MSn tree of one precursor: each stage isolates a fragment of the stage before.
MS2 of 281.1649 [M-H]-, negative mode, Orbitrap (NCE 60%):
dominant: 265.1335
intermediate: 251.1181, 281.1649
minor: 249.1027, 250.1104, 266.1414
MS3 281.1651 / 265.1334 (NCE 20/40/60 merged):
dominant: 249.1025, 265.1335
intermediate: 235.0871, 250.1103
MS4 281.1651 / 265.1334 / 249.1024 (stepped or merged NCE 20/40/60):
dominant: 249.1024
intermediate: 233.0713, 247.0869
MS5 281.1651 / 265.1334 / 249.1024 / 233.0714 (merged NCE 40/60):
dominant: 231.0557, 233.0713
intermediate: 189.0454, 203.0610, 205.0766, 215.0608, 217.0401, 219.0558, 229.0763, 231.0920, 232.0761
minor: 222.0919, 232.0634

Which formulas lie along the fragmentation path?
C18H21N2O-, minus CH4 gives C17H17N2O-, minus CH4 gives C16H13N2O-, minus CH4 gives C15H9N2O-
formula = C18H22N2O
class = Phenylpropanes
smiles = CC(C)(C)c1cc(C=C(C#N)C#N)cc(C(C)(C)C)c1O
name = Malonoben
